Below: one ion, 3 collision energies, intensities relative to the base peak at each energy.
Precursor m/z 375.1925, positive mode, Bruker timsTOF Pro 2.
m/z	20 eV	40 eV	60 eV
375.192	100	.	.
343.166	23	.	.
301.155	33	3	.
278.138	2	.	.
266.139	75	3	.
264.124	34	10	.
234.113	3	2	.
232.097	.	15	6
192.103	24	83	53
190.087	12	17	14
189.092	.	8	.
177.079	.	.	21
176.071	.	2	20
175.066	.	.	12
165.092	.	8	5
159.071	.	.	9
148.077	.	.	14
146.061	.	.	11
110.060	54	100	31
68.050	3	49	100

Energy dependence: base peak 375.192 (C20H27N2O5+) at low CE -> 68.050 (C4H6N+) at high CE.
Which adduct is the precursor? [M+H]+
Fragment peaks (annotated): 343.166 C19H23N2O4+, 301.155 C17H21N2O3+, 266.139 C14H20NO4+, 264.124 C14H18NO4+, 232.097 C13H14NO3+, 192.103 C11H14NO2+, 190.087 C11H12NO2+, 177.079 C10H11NO2+
Which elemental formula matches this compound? C20H26N2O5
Structural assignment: c1(C)noc(C)c1CN1CCc2cc(OC)c(OC)cc2C1CC(=O)OC
